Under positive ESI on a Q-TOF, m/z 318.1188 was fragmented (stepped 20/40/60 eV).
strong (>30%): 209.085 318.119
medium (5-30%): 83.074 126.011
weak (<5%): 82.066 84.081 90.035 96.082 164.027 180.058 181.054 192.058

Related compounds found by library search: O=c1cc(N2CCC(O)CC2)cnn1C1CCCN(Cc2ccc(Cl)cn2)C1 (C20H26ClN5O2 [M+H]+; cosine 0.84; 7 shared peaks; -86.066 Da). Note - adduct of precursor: [M+H]+. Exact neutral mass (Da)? 317.1106. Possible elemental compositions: C10H19F3N3O3P (-0.3 ppm), C14H18ClF2N3O (+2.8 ppm), C12H14F3N5O2 (+4.9 ppm), C9H18F3N5O2S (-5.7 ppm), C10H25ClN3O2PS (+6.8 ppm); 47 CHNOPSFCl formulas within 10 ppm. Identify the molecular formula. C14H18ClF2N3O. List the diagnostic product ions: 84.081 = tetrahydropyridinium (piperidine type). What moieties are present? amide; tertiary amine; pyridine; piperidine; aryl chloride. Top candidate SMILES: FC(F)CNC(=O)C1CCCCN1Cc1ncccc1Cl.
